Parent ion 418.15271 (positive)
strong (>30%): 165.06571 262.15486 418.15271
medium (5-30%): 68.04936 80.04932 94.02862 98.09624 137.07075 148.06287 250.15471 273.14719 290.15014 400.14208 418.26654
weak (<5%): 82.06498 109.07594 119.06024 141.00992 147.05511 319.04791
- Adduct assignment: [M+H]+
- Formula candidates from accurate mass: C21H24ClN3O4 (-0.2 ppm), C17H28ClF3NO3P (+1.7 ppm), C21H27Cl2F2NO (+4.0 ppm); 74 CHNOPSFCl formulas within 5 ppm
- Elemental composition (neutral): C21H24ClN3O4
- What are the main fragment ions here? 262.15486 C14H20N3O2+; 165.06571 C8H9N2O2+; 137.07075 C7H9N2O+
- Which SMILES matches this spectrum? CC1CCN(C(=O)c2cc(NC(=O)COc3ccc(Cl)cc3)c(=O)n(C)c2)CC1
- Instrument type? Orbitrap ID-X, MSn scans merged into one pseudo-MS2
- Collision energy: NCE 20/30/40/60 merged
